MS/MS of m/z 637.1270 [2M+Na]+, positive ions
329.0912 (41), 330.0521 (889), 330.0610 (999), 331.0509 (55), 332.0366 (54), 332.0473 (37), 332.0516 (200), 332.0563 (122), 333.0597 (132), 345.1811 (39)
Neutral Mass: 307.0699
Formula: C12H13ClF3N3O
Instrument: Bruker timsTOF Pro 2
Collision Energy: 40 eV
Ccs: 254.8
